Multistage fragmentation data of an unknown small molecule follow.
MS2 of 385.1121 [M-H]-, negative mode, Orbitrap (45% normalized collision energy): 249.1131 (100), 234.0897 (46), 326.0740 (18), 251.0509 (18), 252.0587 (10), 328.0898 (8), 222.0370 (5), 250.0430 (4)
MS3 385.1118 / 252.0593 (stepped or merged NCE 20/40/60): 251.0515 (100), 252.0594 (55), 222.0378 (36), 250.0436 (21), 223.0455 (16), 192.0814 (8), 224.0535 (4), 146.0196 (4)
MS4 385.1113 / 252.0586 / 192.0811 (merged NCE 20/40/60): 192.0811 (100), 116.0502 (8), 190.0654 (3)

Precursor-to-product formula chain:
C22H17N4OS-, minus C8H7NO gives C14H10N3S-, minus N2S gives C14H10N-
FORMULA: C22H18N4OS
NAME: Axitinib
SMILES: CNC(=O)c1ccccc1Sc1ccc2c(C=Cc3ccccn3)n[nH]c2c1
